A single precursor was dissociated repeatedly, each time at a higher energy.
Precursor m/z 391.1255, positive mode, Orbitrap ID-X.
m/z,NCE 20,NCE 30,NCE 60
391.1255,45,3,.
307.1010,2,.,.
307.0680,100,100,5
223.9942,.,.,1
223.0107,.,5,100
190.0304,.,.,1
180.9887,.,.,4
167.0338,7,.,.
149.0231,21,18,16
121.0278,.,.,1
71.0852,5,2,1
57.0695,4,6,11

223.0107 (C8H7N4S2+) becomes the base peak at high energy, while 307.0680 (C13H15N4OS2+) holds that role at low energy.
Q: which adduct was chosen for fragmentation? [M+H]+
Exercise: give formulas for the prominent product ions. 307.0680 C13H15N4OS2+; 223.0107 C8H7N4S2+; 57.0695 C4H9+
Which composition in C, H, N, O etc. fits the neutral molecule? C18H22N4O2S2
Predicted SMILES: CC(C)CC(=O)Nc1nc2cc3sc(NC(=O)CC(C)C)nc3cc2s1
